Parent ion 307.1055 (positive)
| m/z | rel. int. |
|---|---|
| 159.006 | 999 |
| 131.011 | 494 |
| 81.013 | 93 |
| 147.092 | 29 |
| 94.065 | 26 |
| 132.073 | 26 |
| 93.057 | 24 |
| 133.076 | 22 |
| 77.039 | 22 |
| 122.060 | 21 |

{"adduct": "[M+H]+", "neutral_mass": "306.0980", "candidate_formulas": "C16H13F3N2O (+0.7 ppm), C14H18N4S2 (+3.1 ppm), C10H18N4O5S (-5.1 ppm), C9H10F4N8 (+5.8 ppm), C11H19F4O3P (-8.4 ppm); 53 CHNOPSFCl formulas within 10 ppm", "formula": "C16H13F3N2O", "smiles": "O=C(Nc1ccc2c(c1)CCCN2)c1ccc(F)c(F)c1F", "name": "2,3,4-trifluoro-N-(1,2,3,4-tetrahydroquinolin-6-yl)benzamide", "instrument": "Bruker timsTOF Pro 2", "collision_energy": "60 eV", "ccs": "175.4"}
